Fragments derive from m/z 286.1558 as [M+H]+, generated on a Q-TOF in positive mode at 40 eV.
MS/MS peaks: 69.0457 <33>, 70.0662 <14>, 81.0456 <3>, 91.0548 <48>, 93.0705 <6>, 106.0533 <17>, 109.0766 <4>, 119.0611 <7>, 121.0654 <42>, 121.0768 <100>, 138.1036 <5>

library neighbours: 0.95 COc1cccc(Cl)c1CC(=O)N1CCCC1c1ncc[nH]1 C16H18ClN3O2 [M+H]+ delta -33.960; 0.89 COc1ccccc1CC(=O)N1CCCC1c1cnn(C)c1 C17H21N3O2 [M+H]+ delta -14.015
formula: C16H19N3O2
fragments: 121.0768 C7H9N2+, 121.0654 C8H9O+, 91.0548 C7H7+
diagnostic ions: 91.0548 = benzyl/tropylium, 70.0662 = pyrrolinium (proline/pyrrolidine immonium)
rdbe: 9
smiles: COc1ccccc1CC(=O)N1CCCC1c1ncc[nH]1
